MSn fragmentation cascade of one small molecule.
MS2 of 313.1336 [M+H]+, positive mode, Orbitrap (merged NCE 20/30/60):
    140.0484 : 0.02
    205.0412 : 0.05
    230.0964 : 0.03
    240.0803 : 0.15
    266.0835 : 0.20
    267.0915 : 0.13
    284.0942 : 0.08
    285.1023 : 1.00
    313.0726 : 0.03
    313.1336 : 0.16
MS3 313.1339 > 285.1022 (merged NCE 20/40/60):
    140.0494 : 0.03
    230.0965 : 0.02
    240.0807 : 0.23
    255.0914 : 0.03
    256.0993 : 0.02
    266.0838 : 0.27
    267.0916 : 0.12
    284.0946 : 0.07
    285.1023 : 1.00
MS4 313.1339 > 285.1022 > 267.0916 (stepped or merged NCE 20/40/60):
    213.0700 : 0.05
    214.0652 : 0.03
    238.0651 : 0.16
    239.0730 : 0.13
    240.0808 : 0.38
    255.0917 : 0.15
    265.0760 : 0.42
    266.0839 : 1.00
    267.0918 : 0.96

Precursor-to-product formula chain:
C21H17N2O+ -(C2H4)-> C19H13N2O+ -(H2O)-> C19H11N2+
{"formula": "C21H16N2O", "smiles": "CCOc1nc2c(c(-c3ccccc3)c1C#N)Cc1ccccc1-2"}
